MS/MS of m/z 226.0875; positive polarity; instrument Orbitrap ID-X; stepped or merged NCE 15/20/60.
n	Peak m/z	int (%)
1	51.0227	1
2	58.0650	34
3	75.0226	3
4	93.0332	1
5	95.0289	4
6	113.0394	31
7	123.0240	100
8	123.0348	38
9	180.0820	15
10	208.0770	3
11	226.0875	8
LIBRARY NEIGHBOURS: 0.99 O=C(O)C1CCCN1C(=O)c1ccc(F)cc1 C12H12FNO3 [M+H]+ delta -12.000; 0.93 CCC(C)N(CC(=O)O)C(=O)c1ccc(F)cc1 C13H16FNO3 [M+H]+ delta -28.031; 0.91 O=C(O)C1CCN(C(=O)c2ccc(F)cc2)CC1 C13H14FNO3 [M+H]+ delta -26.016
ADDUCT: [M+H]+
FORMULA: C11H12FNO3
NEUTRAL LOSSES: CH2O2 (formic acid (or H2O + CO)) to 180.0820
SMILES: CC(C)(NC(=O)c1ccc(F)cc1)C(=O)O
